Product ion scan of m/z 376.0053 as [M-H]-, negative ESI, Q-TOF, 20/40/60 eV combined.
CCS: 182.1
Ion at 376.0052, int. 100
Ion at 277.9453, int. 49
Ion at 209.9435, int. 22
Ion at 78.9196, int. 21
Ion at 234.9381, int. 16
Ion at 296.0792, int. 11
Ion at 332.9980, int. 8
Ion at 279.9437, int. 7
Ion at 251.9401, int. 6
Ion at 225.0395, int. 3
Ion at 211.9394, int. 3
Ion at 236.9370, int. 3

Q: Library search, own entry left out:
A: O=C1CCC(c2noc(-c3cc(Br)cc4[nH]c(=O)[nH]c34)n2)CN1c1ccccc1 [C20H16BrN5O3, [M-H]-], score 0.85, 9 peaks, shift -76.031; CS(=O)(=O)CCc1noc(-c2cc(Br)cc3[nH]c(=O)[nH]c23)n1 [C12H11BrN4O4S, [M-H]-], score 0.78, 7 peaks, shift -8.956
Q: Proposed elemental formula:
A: C14H12BrN5O3
Q: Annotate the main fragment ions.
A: 332.9980 C13H10BrN4O2-, 296.0792 C14H10N5O3-, 78.9196 Br-
Q: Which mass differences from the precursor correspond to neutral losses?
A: CHNO (isocyanic acid) to 332.9980, BrH (hydrogen bromide) to 296.0792
Q: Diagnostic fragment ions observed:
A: 78.9196 = bromide
Q: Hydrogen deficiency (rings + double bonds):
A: 11
Q: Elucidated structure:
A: O=C1CCC(c2noc(-c3cc(Br)cc4[nH]c(=O)[nH]c34)n2)CN1
Q: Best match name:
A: 6-bromo-4-[3-(6-oxopiperidin-3-yl)-1,2,4-oxadiazol-5-yl]-2,3-dihydro-1H-1,3-benzodiazol-2-one
